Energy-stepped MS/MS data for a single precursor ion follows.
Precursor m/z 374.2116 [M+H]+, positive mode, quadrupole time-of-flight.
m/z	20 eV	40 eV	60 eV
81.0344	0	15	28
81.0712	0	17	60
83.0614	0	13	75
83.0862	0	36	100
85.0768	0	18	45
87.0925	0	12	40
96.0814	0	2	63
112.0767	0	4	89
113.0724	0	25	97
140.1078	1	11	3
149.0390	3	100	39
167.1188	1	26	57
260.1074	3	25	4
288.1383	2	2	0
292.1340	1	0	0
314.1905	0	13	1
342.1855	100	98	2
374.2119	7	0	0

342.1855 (C16H28N3O3S+) rules the low-energy spectrum, and 83.0862 (C6H11+) rules the high-energy one.
fragments: 342.1855 C16H28N3O3S+, 314.1905 C15H28N3O2S+, 260.1074 C10H18N3O3S+, 167.1188 C9H15N2O+, 140.1078 C8H14NO+, 113.0724 C5H9N2O+, 112.0767 C6H10NO+, 96.0814 C6H10N+
formula: C17H31N3O4S
smiles: N1(S(=O)(=O)N(C)C2CCCCC2)CCN(C(=O)C(OC)C2CC2)CC1
